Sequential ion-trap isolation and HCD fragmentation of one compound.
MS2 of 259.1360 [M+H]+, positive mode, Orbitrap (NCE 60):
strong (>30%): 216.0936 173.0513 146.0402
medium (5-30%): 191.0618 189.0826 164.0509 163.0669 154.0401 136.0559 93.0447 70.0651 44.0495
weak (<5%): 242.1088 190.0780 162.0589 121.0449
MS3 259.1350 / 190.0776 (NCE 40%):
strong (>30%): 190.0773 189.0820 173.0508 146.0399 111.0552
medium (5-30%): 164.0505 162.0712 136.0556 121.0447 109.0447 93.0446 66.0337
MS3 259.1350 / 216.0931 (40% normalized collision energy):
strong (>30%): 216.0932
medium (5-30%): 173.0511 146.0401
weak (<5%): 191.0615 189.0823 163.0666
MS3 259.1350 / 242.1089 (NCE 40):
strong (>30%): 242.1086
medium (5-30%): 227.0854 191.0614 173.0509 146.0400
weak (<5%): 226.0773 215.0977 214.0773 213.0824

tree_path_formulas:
C14H16FN4+, minus C4H7N gives C10H9FN3+
C14H16FN4+, minus C2H5N gives C12H11FN3+
C14H16FN4+, minus H3N gives C14H13FN3+
1. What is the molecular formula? C14H15FN4
2. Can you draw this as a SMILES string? Fc1ccc(-c2cncc(N3CCNCC3)n2)cc1
